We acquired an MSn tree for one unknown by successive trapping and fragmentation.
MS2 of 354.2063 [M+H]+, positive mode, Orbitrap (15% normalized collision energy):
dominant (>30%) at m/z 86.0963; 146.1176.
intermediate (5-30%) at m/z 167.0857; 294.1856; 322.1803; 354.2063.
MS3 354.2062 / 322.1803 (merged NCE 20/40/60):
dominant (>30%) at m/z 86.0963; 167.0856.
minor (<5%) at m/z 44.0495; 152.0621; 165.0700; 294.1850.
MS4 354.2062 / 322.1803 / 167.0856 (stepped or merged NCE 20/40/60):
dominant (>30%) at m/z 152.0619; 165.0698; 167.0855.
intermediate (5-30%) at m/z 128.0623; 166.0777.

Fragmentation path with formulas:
C22H28NO3+, minus CH4O gives C21H24NO2+, minus C8H13NO2 gives C13H11+
Q: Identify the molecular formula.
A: C22H27NO3
Q: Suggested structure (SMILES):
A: c1cccc(C(CC(=O)NC(CC(C)C)C(=O)OC)c2ccccc2)c1
